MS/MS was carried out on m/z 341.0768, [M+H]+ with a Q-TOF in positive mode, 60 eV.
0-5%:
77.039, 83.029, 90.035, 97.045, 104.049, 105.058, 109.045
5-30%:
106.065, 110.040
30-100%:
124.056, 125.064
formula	C15H14F2N2O3S
smiles	c1(C)ccc(F)c(NS(=O)(=O)c2ccc(F)c(NC(C)=O)c2)c1
